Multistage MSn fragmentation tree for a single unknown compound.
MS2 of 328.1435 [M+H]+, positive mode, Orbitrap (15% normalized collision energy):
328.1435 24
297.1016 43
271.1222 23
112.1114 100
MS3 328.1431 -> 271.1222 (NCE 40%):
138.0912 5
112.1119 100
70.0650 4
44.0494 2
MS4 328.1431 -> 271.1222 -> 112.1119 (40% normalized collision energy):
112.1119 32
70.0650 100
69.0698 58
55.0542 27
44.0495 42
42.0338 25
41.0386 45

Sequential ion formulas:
C13H22N5O3S+ -(C2H3NO)-> C11H19N4O2S+ -(C4H5N3O2S)-> C7H14N+
- Candidate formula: C13H21N5O3S
- Structure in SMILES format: CNC(=O)NC(=O)CSc1nnc(CN2CCC(C)CC2)o1
